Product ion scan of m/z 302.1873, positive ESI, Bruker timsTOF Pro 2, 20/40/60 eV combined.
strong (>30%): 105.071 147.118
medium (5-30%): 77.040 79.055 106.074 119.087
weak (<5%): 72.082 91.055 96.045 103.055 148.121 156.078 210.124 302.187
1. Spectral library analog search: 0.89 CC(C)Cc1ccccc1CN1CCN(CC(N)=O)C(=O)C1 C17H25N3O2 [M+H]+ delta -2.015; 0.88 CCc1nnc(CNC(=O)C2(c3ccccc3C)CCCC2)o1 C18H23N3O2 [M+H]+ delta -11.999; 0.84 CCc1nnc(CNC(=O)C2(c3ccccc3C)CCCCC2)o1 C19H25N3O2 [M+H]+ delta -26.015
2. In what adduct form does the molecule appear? [M+H]+
3. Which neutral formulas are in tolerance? C17H23N3O2 (+3.3 ppm), C10H20FN9O (+8.4 ppm), C12H21F2N7 (-8.7 ppm); 16 CHNOPSFCl formulas within 10 ppm
4. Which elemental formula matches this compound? C17H23N3O2
5. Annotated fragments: 147.118 C11H15+; 105.071 C8H9+; 77.040 C6H5+
6. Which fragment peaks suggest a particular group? 77.040 = phenyl
7. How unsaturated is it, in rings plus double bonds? 8
8. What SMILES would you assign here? Cc1cc(CNC(=O)NC(c2ccccc2C)C(C)C)on1
